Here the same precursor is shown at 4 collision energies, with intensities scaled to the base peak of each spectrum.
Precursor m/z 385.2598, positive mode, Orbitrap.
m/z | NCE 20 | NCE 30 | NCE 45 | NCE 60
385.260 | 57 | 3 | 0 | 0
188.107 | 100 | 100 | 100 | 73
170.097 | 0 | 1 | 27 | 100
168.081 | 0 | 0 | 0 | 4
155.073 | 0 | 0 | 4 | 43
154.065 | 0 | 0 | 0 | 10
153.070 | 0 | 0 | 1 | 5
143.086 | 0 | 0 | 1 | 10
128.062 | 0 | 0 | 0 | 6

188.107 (C12H14NO+) rules the low-energy spectrum, and 170.097 (C12H12N+) rules the high-energy one.
1. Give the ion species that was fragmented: [M+H]+
2. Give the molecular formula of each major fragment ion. 188.107 C12H14NO+, 170.097 C12H12N+, 155.073 C11H9N+, 143.086 C11H11+
3. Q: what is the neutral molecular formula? C22H32N4O2
4. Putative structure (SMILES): Cc1ccc(N2CCCC2)c(C(=O)NC2CCN(C3CCN(C)C3=O)CC2)c1
